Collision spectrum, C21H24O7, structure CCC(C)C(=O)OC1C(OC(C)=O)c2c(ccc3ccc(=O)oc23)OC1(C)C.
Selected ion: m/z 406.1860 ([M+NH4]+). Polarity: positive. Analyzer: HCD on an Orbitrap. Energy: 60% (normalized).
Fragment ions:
strong (>30%): 57.070 [C4H9+] 175.039 [C10H7O3+] 227.070 [C14H11O3+]
medium (5-30%): 128.062 143.085 153.070 171.081 [C12H11O+] 181.065 [C13H9O+] 199.039 [C12H7O3+] 199.075 [C13H11O2+] 217.086 [C13H13O3+] 245.081 [C14H13O4+]
weak (<5%): 129.070 147.044 [C9H7O2+] 159.044 [C10H7O2+] 184.052 [C12H8O2+] 185.060 [C12H9O2+] 189.055 [C11H9O3+] 203.034 [C11H7O4+]
